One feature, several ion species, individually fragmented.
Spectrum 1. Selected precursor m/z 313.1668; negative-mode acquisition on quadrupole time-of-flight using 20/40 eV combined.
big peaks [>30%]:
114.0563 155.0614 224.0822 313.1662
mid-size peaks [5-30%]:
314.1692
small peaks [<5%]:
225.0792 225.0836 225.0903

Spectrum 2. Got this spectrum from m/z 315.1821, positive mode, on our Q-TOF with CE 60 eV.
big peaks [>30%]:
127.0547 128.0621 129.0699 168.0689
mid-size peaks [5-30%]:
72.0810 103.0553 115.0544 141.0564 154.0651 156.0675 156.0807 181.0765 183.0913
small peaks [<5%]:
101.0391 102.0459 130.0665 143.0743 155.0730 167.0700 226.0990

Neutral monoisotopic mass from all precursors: 314.1741 from 313.1668 as [M-H]-; 314.1748 from 315.1821 as [M+H]+.
1. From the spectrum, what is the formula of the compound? C17H22N4O2
2. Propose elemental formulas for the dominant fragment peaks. from the [M-H]- precursor, 225.0792 C12H9N4O-; 224.0822 C13H10N3O-; 155.0614 C10H7N2-; 114.0563 C5H8NO2-
3. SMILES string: CC(NC(=O)NCC(C)(C)O)c1ccc(-c2cncnc2)cc1
